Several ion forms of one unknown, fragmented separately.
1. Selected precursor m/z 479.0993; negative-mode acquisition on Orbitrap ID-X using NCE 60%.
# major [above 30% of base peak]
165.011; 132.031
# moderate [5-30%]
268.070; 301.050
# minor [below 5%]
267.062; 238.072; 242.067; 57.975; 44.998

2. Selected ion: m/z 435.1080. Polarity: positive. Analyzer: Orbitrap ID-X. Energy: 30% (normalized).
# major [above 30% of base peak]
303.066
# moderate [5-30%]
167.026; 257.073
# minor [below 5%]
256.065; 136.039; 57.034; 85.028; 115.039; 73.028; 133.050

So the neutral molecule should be 434.1011 from 479.0993 as [M+HCOO]-, 434.1007 from 435.1080 as [M+H]+.
Formula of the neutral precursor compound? C17H18N6O6S
For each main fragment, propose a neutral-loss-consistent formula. from the [M+H]+ precursor, 303.066 C12H11N6O2S+, 256.065 C12H10N5S+
Structural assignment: Nc1nc(SCc2ccc([N+](=O)[O-])cc2)c2ncn(C3OC(CO)C(O)C3O)c2n1
Name: NBTGR
